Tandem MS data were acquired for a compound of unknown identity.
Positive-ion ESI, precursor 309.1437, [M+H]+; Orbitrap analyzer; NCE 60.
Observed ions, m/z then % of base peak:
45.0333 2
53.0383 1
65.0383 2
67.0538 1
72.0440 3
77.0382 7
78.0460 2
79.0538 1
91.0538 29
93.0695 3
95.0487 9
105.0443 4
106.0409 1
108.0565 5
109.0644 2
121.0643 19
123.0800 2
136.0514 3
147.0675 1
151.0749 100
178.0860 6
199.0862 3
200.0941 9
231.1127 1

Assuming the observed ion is [M+H]+, M is 309.1437 - 1.0073 = 308.1364 Da.
For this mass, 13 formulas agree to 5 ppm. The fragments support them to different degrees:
C9H21N6O4P +0.8 ppm, 98%
C13H22F2N2O2S -1.9 ppm, 89%
C15H20N2O5 -2.6 ppm, 98%
Fragment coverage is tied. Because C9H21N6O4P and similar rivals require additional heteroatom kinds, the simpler C15H20N2O5 is chosen (-2.6 ppm; RDBE 7).
Main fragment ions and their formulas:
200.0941 C12H12N2O+, loss of C3H9O4
178.0860 C10H12NO2+, loss of C5H9NO3
151.0749 C9H11O2+, loss of C6H10N2O3
121.0643 C8H9O+, loss of C7H12N2O4
108.0565 C7H8O+, loss of C8H13N2O4
105.0443 C6H5N2+, loss of C9H16O5
95.0487 C6H7O+, loss of C9H14N2O4
91.0538 C7H7+, loss of C8H14N2O5; benzyl/tropylium
77.0382 C6H5+, loss of C9H16N2O5; phenyl
Match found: C15H20N2O5 / COc1cc(CN2CCNC(=O)C2CC(=O)O)cc(OC)c1
